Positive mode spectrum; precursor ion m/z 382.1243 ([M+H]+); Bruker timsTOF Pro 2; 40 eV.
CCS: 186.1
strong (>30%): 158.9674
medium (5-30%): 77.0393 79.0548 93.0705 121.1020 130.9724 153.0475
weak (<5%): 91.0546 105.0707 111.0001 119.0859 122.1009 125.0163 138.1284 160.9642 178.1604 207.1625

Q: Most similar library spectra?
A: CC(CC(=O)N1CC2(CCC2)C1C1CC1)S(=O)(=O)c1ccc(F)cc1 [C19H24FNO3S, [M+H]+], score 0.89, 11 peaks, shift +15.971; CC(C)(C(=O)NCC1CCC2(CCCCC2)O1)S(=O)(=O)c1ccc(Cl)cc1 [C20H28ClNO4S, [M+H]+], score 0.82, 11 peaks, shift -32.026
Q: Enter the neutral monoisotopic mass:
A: 381.1165
Q: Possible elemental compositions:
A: C19H24ClNO3S (+1.3 ppm), C15H23ClF2N3O2P (-3.7 ppm), C11H21FN7O3PS (+5.8 ppm), C10H21ClN9O3P (-6.1 ppm); 125 CHNOPSFCl formulas within 10 ppm
Q: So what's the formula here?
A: C19H24ClNO3S
Q: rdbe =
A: 8
Q: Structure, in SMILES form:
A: c1(Cl)ccc(S(=O)(=O)C(C)(C)C(=O)N2CC3(CCC3)C2C2CC2)cc1
Q: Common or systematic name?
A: 2-(4-chlorobenzenesulfonyl)-1-{1-cyclopropyl-2-azaspiro[3.3]heptan-2-yl}-2-methylpropan-1-one
